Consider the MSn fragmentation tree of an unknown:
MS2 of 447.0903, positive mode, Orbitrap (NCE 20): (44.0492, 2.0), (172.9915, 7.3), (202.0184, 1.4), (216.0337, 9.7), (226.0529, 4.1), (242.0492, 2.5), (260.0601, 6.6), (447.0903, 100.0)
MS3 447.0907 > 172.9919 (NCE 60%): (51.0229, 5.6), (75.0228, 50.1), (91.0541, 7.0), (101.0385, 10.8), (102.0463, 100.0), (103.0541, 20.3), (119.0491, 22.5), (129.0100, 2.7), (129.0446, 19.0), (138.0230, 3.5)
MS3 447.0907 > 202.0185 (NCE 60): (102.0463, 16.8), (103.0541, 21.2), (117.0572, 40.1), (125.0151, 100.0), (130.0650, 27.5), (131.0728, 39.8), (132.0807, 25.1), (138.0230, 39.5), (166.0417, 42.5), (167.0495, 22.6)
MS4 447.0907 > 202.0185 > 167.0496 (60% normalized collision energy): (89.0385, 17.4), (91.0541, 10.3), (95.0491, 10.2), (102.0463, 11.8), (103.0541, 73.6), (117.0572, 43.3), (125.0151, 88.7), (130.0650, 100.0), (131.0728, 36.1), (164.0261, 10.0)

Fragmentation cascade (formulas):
C19H25Cl2N2O4S+ -(C11H18N2O4S)-> C8H7Cl2+
C19H25Cl2N2O4S+ -(C10H15NO4S)-> C9H10Cl2N+ -(Cl)-> C9H10ClN+
1. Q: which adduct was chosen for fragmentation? [M+H]+
2. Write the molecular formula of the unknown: C19H24Cl2N2O4S
3. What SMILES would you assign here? c1cc(OCC(O)CN(C)CCc2ccc(Cl)c(Cl)c2)ccc1NS(C)(=O)=O
